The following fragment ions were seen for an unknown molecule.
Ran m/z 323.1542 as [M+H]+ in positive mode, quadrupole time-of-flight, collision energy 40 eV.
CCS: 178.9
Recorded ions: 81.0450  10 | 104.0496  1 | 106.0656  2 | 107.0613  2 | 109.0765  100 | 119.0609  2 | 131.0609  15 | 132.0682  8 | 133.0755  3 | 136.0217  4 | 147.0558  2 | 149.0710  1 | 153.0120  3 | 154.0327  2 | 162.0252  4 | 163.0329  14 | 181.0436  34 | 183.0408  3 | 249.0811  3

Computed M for [M+H]+: 323.1542 - 1.0073 = 322.1469
37 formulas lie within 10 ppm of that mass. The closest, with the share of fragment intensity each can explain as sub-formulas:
C15H22N4O2S +1.8 ppm, 99%
C14H24ClFN2O3 +3.0 ppm, 79%
C13H24FN2O4P +3.6 ppm, 80%
C10H23ClN8S +4.4 ppm, 75%
C15H19FN4O3 +8.7 ppm, 70%
For C15H22N4O2S, m/z 136.0217 corresponds to C7H6NS+; C13H24FN2O4P offers no such fragment.
The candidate C15H22N4O2S wins on explained fragment intensity; error +1.8 ppm, RDBE 7.
Going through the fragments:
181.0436 C8H9N2OS+, loss of C7H14N2O
163.0329 C8H7N2S+, loss of C7H16N2O2
136.0217 C7H6NS+, loss of C8H17N3O2
132.0682 C8H8N2+, loss of C7H15N2O2S
131.0609 C8H7N2+, loss of C7H16N2O2S
109.0765 C6H9N2+, loss of C9H14N2O2S
81.0450 C4H5N2+, loss of C11H18N2O2S
The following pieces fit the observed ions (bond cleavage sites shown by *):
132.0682 *CCCNc1ccc(*)nc1
131.0609 *CCCNc1ccc(*)nc1
109.0765 *CCCn1cccn1
81.0450 *Cn1cccn1
It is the C15H22N4O2S compound drawn as c1(S(=O)(=O)C(C)(C)C)ccc(NCCCn2cccn2)cn1.
